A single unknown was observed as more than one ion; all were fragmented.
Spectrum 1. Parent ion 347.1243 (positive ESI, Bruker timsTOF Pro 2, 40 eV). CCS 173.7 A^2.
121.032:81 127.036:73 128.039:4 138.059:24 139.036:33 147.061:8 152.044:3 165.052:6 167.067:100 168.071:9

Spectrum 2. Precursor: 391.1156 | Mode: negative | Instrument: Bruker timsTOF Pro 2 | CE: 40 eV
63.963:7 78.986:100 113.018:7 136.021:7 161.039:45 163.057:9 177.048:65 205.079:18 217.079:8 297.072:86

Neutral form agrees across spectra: 346.1170 from 347.1243 as [M+H]+, 346.1174 from 391.1156 as [M+HCOO]-.
Question: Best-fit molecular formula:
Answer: C15H20F2N2O3S
Question: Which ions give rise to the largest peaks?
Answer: from the [M+H]+ precursor, 167.067 C10H9F2+, 139.036 C8H5F2+, 138.059 C4H12NO2S+, 127.036 C7H5F2+, 121.032 C4H9O2S+
Question: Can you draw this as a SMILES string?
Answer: CS(=O)(=O)CCCNC(=O)NC1(c2ccc(F)cc2F)CCC1
Question: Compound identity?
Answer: 1-[1-(2,4-difluorophenyl)cyclobutyl]-3-(3-methanesulfonylpropyl)urea
